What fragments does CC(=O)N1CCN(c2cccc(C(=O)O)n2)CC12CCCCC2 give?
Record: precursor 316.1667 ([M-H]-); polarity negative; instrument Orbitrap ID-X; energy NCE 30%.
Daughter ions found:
128.0720 40
136.0887 23 C7H10N3-
178.0990 57 C9H12N3O-
187.1244 94 C12H15N2-
230.1667 61 C14H20N3-
316.1669 100 C17H22N3O3-
